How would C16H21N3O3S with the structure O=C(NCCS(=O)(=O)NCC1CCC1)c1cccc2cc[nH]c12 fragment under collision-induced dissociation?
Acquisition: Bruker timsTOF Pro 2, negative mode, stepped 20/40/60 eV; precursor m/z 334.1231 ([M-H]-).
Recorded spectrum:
**>30%** 141.046 [C9H5N2-] 159.057 [C9H7N2O-] 334.124 [C16H20N3O3S-]
**5-30%** 93.002 [C2H5O2S-] 114.035 [C8H4N-] 116.051 [C8H6N-] 148.044 [C5H10NO2S-] 174.060 [C7H12NO2S-]
**<5%** 63.964 [O2S-] 64.971 [HO2S-] 201.067
CCS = 170.7
